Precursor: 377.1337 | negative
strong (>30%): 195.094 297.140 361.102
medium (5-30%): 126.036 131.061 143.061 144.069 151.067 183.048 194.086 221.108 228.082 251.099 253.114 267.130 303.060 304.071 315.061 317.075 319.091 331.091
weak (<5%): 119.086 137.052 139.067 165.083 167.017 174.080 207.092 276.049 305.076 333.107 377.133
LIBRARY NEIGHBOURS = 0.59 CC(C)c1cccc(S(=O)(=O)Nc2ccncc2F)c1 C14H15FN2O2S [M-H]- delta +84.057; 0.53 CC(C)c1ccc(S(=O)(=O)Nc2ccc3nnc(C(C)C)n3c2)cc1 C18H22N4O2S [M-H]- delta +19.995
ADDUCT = [M-H]-
FORMULA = C19H23FN2O3S
RDBE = 9
SMILES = CC(C)c1ccc(S(=O)(=O)Nc2cc(F)cc(N3CCOCC3)c2)cc1
NAME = N-[3-fluoro-5-(morpholin-4-yl)phenyl]-4-(propan-2-yl)benzene-1-sulfonamide
INSTRUMENT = Bruker timsTOF Pro 2
COLLISION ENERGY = 60 eV
CCS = 193.5
